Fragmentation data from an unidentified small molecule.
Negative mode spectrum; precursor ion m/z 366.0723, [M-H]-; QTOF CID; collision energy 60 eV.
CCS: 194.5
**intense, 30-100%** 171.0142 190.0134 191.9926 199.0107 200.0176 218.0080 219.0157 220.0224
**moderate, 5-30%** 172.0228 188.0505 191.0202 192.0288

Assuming [M-H]-, subtracting the adduct gives 366.0723 + 1.0073 = 367.0796 Da for the neutral.
Elemental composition C19H14FN3O2S (+1.4 ppm, RDBE 14), picked from 140 formulas within 10 ppm.
My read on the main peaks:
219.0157 C11H6FNOS-, loss of C8H7N2O
218.0080 C11H5FNOS-, loss of C8H8N2O
190.0134 C10H5FNS-, loss of C9H8N2O2
172.0228 C10H6NS-, loss of C9H7FN2O2
171.0142 C10H5NS-, loss of C9H8FN2O2
These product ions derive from NC(=O)c1cccc(-c2nc(-c3cc4c(cc3F)NC(=O)CC4)cs2)c1, molecular formula C19H14FN3O2S.
